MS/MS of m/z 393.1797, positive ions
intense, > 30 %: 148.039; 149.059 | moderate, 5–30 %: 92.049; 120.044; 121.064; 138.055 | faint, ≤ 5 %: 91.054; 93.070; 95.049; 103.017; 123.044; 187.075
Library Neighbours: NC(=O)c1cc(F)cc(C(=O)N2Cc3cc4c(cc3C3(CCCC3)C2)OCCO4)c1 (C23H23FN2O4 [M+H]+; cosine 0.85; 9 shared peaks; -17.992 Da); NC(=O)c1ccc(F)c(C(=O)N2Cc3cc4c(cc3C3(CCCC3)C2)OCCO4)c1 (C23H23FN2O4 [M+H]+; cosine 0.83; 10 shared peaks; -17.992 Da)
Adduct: [M+H]+
Formula: C23H24N2O4
Precursor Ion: C23H25N2O4+
Fragments: 149.059 C9H9O2+, 148.039 C8H6NO2+, 121.064 C8H9O+, 120.044 C7H6NO+, 92.049 C6H6N+
Smiles: O1CCOc2cc3c(cc21)C1(CCCC1)CN(C(=O)c1cccc(C(N)=O)c1)C3
Name: 3-({3,6,7,8-tetrahydro-2H-spiro[[1,4]dioxino[2,3-g]isoquinoline-9,1'-cyclopentan]-7-yl}carbonyl)benzamide
Instrument: Orbitrap ID-X
Collision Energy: NCE 60%
